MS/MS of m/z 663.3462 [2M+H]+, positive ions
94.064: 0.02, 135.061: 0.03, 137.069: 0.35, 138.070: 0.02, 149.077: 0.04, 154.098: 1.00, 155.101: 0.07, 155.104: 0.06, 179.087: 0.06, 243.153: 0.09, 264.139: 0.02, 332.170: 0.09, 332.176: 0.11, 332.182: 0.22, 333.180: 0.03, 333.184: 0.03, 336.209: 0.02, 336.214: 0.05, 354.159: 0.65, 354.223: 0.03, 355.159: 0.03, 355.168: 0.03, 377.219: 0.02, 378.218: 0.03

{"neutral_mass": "331.1696", "formula": "C18H22FN3O2", "fragments": "179.087 C11H12FO+, 154.098 C7H12N3O+, 137.069 C7H9N2O+", "smiles": "C1(NC(=O)c2c[nH]c(C(C)C)n2)(c2ccc(F)cc2)CCOCC1", "instrument": "Bruker timsTOF Pro 2", "collision_energy": "stepped 20/40/60 eV"}
